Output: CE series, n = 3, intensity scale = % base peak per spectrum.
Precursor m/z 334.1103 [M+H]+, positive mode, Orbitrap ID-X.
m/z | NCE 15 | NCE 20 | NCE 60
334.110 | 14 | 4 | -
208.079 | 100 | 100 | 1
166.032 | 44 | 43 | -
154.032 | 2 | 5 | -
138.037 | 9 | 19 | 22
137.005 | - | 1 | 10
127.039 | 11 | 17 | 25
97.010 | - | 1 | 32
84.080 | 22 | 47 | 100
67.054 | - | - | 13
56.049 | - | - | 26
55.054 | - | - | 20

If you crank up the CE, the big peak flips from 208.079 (C11H14NOS+) to 84.080 (C5H10N+).
fragments: 208.079 C11H14NOS+; 166.032 C8H8NOS+; 138.037 C7H8NS+; 137.005 C7H5OS+; 127.039 C6H7O3+; 97.010 C5H5S+; 84.080 C5H10N+; 67.054 C5H7+
formula: C17H19NO4S
smiles: Cc1cc(OC2CCN(C(=O)Cc3ccsc3)CC2)cc(=O)o1
